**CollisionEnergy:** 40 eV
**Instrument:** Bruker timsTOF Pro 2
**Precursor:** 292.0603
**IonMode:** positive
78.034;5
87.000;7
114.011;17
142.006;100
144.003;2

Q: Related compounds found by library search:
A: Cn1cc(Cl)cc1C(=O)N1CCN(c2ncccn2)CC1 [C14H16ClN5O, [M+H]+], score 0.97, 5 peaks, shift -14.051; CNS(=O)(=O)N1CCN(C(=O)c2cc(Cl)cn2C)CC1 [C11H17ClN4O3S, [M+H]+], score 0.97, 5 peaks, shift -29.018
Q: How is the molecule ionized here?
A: [M+H]+
Q: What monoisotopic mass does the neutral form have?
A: 291.0523
Q: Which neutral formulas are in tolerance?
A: C15H11F2NOS (+0.3 ppm), C12H10ClN5O2 (+2.5 ppm), C10H15ClN3O3P (-3.2 ppm), C11H14ClNO6 (+7.1 ppm), C8H16F2NO4PS (+8.4 ppm); 52 CHNOPSFCl formulas within 10 ppm
Q: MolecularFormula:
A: C12H10ClN5O2
Q: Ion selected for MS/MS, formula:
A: C12H11ClN5O2+
Q: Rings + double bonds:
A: 10
Q: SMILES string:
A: Cn1cc(Cl)cc1C(=O)Nc1nnc(-c2ccco2)[nH]1
